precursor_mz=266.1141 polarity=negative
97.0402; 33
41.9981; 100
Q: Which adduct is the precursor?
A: [M-H]-
Q: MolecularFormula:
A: C12H17N3O4
Q: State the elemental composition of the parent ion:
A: C12H16N3O4-
Q: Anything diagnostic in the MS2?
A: 41.9981 = cyanate
Q: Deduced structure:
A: Cc1cc(NC(=O)NCC2CC3COCC3O2)on1
Q: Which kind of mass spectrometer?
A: Orbitrap ID-X
Q: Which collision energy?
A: 60% (normalized)
